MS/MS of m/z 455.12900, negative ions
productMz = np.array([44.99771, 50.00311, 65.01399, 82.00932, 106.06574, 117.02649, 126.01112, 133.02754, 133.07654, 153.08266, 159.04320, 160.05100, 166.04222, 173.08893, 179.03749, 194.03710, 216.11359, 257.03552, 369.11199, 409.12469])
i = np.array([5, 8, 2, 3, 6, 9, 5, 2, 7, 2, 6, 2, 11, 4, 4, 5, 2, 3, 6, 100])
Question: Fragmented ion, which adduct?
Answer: [M+HCOO]-
Question: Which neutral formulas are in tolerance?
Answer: C13H23ClN6O7 (-2.1 ppm), C12H23FN8O3S2 (-2.6 ppm), C12H20F2N8O4S (+2.8 ppm), C19H21ClF2N4O2 (-3.2 ppm), C19H26ClF3O2S (+3.4 ppm); 102 CHNOPSFCl formulas within 5 ppm
Question: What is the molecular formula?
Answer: C19H21ClF2N4O2
Question: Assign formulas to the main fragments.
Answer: 409.12469 C19H20ClF2N4O2-, 166.04222 C7H5FN3O-, 133.07654 C8H9N2-, 117.02649 C4H3F2N2-, 50.00311 C3N-
Question: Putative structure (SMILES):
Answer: CC(C)Cn1ncc(C(=O)NC2CCN(c3ccc(Cl)cc3)C2=O)c1C(F)F
Question: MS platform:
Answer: Orbitrap ID-X
Question: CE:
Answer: merged NCE 15/20/60
